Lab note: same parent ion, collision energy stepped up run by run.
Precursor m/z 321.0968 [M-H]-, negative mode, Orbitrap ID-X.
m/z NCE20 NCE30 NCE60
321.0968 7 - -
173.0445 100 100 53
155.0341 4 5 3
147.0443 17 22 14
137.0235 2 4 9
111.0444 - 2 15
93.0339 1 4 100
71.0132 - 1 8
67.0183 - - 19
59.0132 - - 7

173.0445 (C7H9O5-) rules the low-energy spectrum, and 93.0339 (C6H5O-) rules the high-energy one.
1. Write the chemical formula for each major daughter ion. 173.0445 C7H9O5-, 147.0443 C9H7O2-, 111.0444 C6H7O2-, 93.0339 C6H5O-, 67.0183 C4H3O-
2. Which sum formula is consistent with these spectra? C16H18O7
3. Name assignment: 4-O-Cinnamoylquinic acid
4. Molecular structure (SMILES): O=C(C=Cc1ccccc1)OC1C(O)CC(O)(C(=O)O)CC1O
5. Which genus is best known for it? Viscum
